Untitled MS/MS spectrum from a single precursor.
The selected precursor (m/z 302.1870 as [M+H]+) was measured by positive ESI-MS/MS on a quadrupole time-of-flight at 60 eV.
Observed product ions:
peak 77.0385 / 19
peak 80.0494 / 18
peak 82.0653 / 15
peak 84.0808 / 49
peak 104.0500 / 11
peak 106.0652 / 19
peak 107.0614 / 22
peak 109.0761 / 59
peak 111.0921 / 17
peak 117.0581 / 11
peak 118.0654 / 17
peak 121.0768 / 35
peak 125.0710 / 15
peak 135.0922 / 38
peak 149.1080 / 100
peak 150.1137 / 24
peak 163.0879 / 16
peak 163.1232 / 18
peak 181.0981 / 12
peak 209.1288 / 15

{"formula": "C17H23N3O2", "smiles": "C1CCC(Nc2ccccc2)CN1C(=O)C1CCNC(=O)C1", "name": "4-[3-(phenylamino)piperidine-1-carbonyl]piperidin-2-one"}
